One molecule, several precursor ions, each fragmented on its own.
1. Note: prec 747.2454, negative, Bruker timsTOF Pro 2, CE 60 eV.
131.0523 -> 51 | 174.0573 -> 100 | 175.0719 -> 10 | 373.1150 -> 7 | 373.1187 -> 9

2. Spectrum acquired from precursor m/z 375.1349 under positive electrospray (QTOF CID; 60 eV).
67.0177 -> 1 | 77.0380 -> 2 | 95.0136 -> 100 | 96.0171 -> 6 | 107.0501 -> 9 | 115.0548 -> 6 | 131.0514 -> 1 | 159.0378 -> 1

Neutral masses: 374.1263 from 747.2454 as [2M-H]-; 374.1276 from 375.1349 as [M+H]+.
What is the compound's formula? C22H18N2O4
What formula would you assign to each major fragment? from the [M+H]+ precursor, 115.0548 C9H7+, 107.0501 C7H7O+, 95.0136 C5H3O2+
Structural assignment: O=C(NCc1ccc(NC(=O)c2ccco2)cc1)C1=Cc2ccccc2OC1
